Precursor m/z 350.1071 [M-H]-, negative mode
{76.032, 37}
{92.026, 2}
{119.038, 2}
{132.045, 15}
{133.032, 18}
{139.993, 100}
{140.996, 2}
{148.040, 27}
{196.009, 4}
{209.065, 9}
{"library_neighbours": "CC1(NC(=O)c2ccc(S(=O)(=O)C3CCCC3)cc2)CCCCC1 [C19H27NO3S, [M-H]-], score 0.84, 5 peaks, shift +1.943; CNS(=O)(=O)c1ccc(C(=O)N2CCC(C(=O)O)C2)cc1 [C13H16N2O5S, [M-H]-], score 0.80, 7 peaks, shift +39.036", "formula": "C17H21NO5S", "smiles": "O=C(O)C1CCN(C(=O)c2ccc(S(=O)(=O)C3CCCC3)cc2)C1", "instrument": "Bruker timsTOF Pro 2", "collision_energy": "60 eV", "ccs": "189.1"}
